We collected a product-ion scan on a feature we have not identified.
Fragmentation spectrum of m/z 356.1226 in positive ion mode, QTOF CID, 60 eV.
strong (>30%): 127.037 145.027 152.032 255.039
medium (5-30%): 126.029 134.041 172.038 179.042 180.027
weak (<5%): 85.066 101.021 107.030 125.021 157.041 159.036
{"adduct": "[M+H]+", "formula": "C16H16F3N3O3", "smiles": "O=C(NCC1CCCO1)c1nn(-c2ccccc2C(F)(F)F)cc1O", "name": "4-hydroxy-N-[(oxolan-2-yl)methyl]-1-[2-(trifluoromethyl)phenyl]-1H-pyrazole-3-carboxamide"}
